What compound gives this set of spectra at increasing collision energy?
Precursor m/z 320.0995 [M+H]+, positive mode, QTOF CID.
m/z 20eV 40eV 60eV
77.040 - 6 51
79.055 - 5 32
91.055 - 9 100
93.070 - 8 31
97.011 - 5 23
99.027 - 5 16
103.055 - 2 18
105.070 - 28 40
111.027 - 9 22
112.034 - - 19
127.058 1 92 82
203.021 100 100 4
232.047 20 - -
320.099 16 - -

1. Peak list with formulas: 232.047 C9H14NO2S2+; 203.021 C8H11O2S2+; 127.058 C7H11S+
2. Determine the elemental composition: C13H21NO4S2
3. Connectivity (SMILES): C1(CO)(CNS(=O)(=O)c2ccc(C(C)(C)C)s2)COC1
